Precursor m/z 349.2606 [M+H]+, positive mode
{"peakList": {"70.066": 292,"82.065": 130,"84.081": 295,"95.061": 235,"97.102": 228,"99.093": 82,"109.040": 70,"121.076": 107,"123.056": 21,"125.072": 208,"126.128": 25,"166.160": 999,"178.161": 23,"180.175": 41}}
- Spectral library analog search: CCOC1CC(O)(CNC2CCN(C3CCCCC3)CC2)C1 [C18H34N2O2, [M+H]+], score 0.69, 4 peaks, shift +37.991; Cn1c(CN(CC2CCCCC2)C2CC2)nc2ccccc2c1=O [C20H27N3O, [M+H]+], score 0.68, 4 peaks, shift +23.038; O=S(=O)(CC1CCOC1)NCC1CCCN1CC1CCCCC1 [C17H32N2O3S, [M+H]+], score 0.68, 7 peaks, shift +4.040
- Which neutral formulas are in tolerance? C19H32N4O2 (+2.3 ppm), C19H40OS2 (+3.6 ppm), C24H32N2 (-9.3 ppm); 13 CHNOPSFCl formulas within 10 ppm
- Proposed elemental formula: C19H32N4O2
- Main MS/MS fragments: 166.160 C11H20N+; 84.081 C5H10N+; 70.066 C4H8N+
- Class-specific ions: 70.066 = pyrrolinium (proline/pyrrolidine immonium)
- Which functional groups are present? amide, methoxy, tertiary amine, pyrrolidine, pyrazole
- Identity: N-{[1-(cyclohexylmethyl)pyrrolidin-2-yl]methyl}-2-methoxy-2-(1-methyl-1H-pyrazol-4-yl)acetamide
- SMILES: COC(C(=O)NCC1CCCN1CC1CCCCC1)c1cnn(C)c1
- MS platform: Bruker timsTOF Pro 2
- Energy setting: 60 eV
- Collision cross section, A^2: 185.1
